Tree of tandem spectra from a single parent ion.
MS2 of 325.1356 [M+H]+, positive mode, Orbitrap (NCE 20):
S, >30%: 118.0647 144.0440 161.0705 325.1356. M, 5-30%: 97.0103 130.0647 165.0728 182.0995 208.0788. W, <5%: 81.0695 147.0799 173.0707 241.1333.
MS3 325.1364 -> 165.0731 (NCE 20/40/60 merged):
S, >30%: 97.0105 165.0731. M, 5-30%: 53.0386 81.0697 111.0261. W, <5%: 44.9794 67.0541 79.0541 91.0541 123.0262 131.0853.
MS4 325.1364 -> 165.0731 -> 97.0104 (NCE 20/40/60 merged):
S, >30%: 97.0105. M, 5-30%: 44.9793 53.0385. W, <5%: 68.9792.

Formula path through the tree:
C19H21N2OS+ -(C9H8N2O)-> C10H13S+ -(C5H8)-> C5H5S+
Deduce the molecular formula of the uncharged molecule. C19H20N2OS. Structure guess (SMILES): O=C(NCC1(c2ccsc2)CCCC1)c1cc2ccccc2[nH]1.
